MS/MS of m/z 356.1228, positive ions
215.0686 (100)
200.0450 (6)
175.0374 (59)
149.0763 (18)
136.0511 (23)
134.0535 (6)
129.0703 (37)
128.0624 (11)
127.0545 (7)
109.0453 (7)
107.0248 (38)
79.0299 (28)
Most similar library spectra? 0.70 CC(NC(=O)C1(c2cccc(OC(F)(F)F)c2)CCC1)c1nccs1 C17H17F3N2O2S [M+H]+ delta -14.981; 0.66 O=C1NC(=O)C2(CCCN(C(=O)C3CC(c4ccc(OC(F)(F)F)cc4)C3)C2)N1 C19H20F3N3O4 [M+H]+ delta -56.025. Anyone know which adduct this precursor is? [M+H]+. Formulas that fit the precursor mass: C11H22FN5O3S2 (+2.0 ppm), C16H16F3N3O3 (+3.2 ppm), C14H13N9O3 (+3.9 ppm), C17H23FNO2PS (-4.5 ppm), C9H21F4N5OS2 (+8.9 ppm); 85 CHNOPSFCl formulas within 10 ppm. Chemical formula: C16H16F3N3O3. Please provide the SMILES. O=C(NCC(CO)Cc1cccc(OC(F)(F)F)c1)c1cnccn1. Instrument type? Bruker timsTOF Pro 2. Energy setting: 40 eV. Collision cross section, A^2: 173.4.
